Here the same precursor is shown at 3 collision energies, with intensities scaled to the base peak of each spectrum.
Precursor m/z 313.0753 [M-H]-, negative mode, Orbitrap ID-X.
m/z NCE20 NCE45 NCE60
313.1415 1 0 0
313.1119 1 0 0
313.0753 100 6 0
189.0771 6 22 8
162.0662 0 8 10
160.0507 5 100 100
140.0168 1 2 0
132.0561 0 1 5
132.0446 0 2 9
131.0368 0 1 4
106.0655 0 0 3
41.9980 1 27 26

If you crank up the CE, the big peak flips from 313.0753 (C15H13N4O2S-) to 160.0507 (C8H6N3O-).
formula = C15H14N4O2S
smiles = O=C(Cc1cccs1)N1CCc2nc3cc[nH]n3c(=O)c2C1
